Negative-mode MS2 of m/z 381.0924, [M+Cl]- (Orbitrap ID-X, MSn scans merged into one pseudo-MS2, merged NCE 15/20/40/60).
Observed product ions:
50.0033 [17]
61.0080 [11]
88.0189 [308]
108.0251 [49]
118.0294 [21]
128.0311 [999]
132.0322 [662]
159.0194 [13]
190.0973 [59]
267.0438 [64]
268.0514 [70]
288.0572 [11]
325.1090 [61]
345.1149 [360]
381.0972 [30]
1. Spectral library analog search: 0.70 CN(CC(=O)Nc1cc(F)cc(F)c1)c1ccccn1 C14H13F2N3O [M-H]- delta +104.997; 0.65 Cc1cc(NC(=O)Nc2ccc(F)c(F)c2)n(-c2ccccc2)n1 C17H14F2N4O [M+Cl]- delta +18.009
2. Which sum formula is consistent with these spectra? C17H16F2N4O2
3. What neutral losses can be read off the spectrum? ClH (hydrogen chloride) to 345.1149
4. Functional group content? tertiary amine, urea, benzene ring, aryl fluoride
5. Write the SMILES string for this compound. CN(C)Cc1noc2ccc(NC(=O)Nc3c(F)cccc3F)cc12
